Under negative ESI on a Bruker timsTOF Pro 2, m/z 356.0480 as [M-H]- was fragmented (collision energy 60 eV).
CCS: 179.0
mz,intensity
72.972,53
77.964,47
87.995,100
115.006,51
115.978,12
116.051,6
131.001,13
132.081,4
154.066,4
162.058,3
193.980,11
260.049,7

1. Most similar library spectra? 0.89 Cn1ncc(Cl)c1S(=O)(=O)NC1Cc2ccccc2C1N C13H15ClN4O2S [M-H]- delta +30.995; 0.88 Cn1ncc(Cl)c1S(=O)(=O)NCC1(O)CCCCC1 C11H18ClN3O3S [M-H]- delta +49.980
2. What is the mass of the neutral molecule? 357.0550
3. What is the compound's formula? C14H16ClN3O4S
4. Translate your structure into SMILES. CC(C)c1cccc(C(=O)O)c1NS(=O)(=O)c1c(Cl)cnn1C
5. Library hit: 2-(4-chloro-1-methyl-1H-pyrazole-5-sulfonamido)-3-(propan-2-yl)benzoic acid
